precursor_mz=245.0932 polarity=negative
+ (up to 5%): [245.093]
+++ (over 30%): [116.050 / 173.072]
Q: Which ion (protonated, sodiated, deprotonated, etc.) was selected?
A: [M-H]-
Q: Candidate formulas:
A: C13H14N2O3 (+0.1 ppm), C11H16F2N2S (+1.0 ppm), C8H14F4N2O2 (+5.4 ppm), C11H19O4P (-6.6 ppm); 15 CHNOPSFCl formulas within 10 ppm
Q: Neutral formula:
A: C13H14N2O3
Q: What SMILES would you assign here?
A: CN(CCC(=O)O)C(=O)c1ccc(CC#N)cc1
Q: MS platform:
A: Bruker timsTOF Pro 2
Q: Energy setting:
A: 20 eV
Q: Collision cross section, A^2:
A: 163.9
